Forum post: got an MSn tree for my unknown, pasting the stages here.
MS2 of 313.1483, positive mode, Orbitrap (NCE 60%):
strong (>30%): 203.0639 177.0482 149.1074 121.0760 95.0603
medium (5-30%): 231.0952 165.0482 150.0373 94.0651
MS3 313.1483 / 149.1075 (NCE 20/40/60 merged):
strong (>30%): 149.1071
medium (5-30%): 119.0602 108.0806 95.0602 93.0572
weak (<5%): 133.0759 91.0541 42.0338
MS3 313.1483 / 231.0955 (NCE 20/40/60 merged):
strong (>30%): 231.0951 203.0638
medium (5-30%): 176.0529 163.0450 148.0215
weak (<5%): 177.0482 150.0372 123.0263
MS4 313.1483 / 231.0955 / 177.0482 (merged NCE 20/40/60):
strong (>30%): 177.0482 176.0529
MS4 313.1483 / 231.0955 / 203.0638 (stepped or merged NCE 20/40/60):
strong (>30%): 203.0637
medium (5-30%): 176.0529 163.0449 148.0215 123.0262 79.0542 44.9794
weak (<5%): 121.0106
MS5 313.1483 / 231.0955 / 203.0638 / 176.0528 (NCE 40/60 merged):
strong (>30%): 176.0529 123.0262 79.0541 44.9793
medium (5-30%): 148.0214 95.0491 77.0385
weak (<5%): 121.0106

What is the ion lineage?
C17H21N4S+, minus C8H8N2S gives C9H13N2+
C17H21N4S+, minus C4H6N2 gives C13H15N2S+, minus C4H6 gives C9H9N2S+
C17H21N4S+, minus C4H6N2 gives C13H15N2S+, minus C2H4 gives C11H11N2S+, minus CHN gives C10H10NS+
adduct: [M+H]+
formula: C17H20N4S
smiles: Cc1cccc2sc(N3CCCCC3c3cnn(C)c3)nc12
